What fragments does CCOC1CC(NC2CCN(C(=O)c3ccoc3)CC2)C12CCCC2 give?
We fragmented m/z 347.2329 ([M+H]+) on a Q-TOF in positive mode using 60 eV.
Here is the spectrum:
# m/z;intensidad;asignación
107.0859;8;C8H11+
105.0700;8;C8H9+
95.0129;100;C5H3O2+
91.0544;26;C7H7+
81.0699;13;C6H9+
79.0543;95;C6H7+
77.0388;33;C6H5+
67.0544;4;C5H7+
Collision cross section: 180.7
